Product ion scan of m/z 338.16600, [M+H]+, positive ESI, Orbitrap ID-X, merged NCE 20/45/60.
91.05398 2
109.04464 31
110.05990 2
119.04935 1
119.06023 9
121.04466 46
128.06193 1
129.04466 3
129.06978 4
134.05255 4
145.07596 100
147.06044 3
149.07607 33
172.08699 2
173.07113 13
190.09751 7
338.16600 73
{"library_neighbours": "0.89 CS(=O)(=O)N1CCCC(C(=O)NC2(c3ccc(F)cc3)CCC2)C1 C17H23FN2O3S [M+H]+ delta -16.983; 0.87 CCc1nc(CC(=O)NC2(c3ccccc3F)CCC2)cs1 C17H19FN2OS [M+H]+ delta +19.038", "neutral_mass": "337.1590", "candidate_formulas": "C20H20FN3O (-0.9 ppm), C22H24ClN (-3.0 ppm), C13H17F2N9 (+3.6 ppm), C17H21F2N3O2 (-4.3 ppm); 19 CHNOPSFCl formulas within 5 ppm", "formula": "C20H20FN3O", "fragments": "149.07607 C10H10F+; 145.07596 C9H9N2+; 121.04466 C8H6F+", "smiles": "Cc1cccn2c(CC(=O)NCC3(c4ccc(F)cc4)CC3)cnc12"}
